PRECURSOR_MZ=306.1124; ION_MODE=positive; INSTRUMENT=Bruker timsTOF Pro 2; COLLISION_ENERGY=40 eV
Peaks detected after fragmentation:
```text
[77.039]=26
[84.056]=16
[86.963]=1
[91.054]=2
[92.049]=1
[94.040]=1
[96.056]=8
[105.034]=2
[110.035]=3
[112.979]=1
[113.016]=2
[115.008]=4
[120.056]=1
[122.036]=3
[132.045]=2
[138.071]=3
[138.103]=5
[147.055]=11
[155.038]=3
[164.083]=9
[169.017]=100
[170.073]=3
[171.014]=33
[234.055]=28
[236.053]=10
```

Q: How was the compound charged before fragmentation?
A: [M+H]+
Q: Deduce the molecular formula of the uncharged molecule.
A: C14H16ClN5O
Q: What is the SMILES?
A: O=C(Nc1ccnn1CC1CC1)c1[nH]nc(C2CC2)c1Cl
